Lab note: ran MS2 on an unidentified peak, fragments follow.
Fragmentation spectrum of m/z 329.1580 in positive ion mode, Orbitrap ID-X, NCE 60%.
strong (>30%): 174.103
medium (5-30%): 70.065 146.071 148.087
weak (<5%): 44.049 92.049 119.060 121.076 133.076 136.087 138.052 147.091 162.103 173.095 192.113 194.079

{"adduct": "[M+H]+", "formula": "C15H19F3N4O", "smiles": "CN(C(=O)CCC(F)(F)F)C1CN(c2cc3c(nn2)CCC3)C1"}
